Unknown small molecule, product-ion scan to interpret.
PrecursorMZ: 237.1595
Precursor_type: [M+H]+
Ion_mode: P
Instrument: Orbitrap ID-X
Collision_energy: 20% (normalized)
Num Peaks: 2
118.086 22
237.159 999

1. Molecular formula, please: C13H20N2O2
2. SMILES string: N1(c2ccccc2)CCN(CC(O)CO)CC1
